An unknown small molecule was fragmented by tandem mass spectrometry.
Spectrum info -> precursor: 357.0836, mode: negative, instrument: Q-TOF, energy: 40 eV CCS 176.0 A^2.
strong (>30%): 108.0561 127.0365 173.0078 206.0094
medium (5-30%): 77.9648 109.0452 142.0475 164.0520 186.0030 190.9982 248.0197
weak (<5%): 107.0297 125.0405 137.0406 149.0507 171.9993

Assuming [M-H]-, what neutral mass results? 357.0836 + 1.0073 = 358.0909 Da.
Mass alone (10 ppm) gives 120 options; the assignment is C14H16F2N4O3S, error -0.7 ppm, RDBE 8.
Given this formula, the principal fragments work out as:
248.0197 C9H8F2NO3S-, loss of C5H7N3
206.0094 C7H6F2NO2S-, loss of C7H9N3O
190.9982 C7H5F2O2S-, loss of C7H10N4O
186.0030 C7H5FNO2S-, loss of C7H10FN3O
173.0078 C7H6FO2S-, loss of C7H9FN4O
127.0365 C7H5F2-, loss of C7H10N4O3S
109.0452 C7H6F-, loss of C7H9FN4O3S
108.0561 C5H6N3-, loss of C9H9F2NO3S
77.9648 NO2S-, loss of C14H15F2N3O
Portions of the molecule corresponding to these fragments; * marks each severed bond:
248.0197 *OC(*)CNS(=O)(=O)c1ccc(C)c(F)c1F
206.0094 *NS(=O)(=O)c1ccc(C)c(F)c1F
190.9982 *S(=O)(=O)c1ccc(C)c(F)c1F
127.0365 *c1ccc(C)c(F)c1F
Taken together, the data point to Cc1ccc(S(=O)(=O)NCC2CCC(c3ncn[nH]3)O2)c(F)c1F (C14H16F2N4O3S).
